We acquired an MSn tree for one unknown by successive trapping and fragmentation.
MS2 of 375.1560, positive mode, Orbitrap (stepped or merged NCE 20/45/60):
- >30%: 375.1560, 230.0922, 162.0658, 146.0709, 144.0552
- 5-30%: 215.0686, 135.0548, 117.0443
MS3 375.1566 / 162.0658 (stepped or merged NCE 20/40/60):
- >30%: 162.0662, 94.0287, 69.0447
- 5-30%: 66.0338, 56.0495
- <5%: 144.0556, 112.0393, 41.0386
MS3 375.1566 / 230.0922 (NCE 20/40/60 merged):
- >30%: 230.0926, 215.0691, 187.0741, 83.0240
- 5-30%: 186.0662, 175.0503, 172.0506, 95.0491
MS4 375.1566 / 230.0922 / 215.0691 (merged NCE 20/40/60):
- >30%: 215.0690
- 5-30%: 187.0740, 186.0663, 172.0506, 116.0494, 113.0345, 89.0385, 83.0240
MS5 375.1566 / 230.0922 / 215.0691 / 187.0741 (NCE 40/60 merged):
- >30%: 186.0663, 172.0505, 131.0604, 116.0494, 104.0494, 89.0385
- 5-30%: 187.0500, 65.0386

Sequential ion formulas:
C20H19N6O2+, minus C8H7N3 gives C12H12N3O2+, minus CH3 gives C11H9N3O2+, minus CO gives C10H9N3O+
adduct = [M+H]+
formula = C20H18N6O2
smiles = c1(-n2cccn2)cccc(C(=O)Nc2cc(-c3cccc(OC)c3)nn2C)n1
